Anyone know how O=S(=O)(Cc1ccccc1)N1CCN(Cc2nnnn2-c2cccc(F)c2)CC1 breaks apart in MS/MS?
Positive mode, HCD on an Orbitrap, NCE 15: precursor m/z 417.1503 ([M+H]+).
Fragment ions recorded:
> 253.1006 999
> 189.1387 85
> 91.0543 68
